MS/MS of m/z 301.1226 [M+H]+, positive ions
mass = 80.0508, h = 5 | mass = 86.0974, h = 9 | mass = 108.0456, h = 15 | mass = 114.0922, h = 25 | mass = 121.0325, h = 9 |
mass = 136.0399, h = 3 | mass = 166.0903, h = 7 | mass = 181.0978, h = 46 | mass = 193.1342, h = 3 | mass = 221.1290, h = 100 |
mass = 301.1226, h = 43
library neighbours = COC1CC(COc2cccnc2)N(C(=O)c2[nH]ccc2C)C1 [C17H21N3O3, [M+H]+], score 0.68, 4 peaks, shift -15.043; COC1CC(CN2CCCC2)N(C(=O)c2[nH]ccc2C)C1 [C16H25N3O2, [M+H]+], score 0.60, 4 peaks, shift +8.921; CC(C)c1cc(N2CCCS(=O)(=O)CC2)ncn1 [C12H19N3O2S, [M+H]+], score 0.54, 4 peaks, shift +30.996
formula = C13H20N2O4S
smiles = CCN(C(=O)c1cc(C2CC2)no1)C(C)CS(C)(=O)=O
name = 3-cyclopropyl-N-ethyl-N-(1-methanesulfonylpropan-2-yl)-1,2-oxazole-5-carboxamide
instrument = Bruker timsTOF Pro 2
collision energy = 20/40/60 eV combined
ccs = 167.2
